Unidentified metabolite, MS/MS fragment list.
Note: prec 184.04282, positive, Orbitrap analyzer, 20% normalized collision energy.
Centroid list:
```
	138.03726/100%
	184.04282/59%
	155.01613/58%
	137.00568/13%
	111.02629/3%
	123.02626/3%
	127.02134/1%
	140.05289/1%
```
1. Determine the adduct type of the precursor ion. [M+H]+
2. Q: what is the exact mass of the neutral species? 183.0354
3. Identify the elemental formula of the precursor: C8H10NO2S+
4. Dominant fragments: 155.01613 C7H7O2S+, 138.03726 C7H8NS+, 137.00568 C7H5OS+
5. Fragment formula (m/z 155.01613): C7H7O2S+
6. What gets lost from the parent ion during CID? CH2O2 (formic acid (or H2O + CO)) to 138.03726
7. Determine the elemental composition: C8H9NO2S
8. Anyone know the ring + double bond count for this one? 5
9. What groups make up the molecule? carboxylic acid; secondary amine; thiophene
10. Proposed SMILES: O=C(O)C1NCCc2sccc21
